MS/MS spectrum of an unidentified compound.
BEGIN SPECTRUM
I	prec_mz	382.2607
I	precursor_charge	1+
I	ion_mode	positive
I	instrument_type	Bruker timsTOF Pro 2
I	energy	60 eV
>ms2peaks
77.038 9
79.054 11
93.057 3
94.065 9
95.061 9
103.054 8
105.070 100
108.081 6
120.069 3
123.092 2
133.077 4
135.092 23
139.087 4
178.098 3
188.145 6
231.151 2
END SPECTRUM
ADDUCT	[M+H]+
FORMULA	C22H31N5O
GROUPS	tertiary amine, urea, benzene ring, piperidine, pyrrolidine, pyrazole
SMILES	Cn1cc(C2CCN(C(=O)NC3CCN(CCc4ccccc4)CC3)C2)cn1
NAME	3-(1-methyl-1H-pyrazol-4-yl)-N-[1-(2-phenylethyl)piperidin-4-yl]pyrrolidine-1-carboxamide
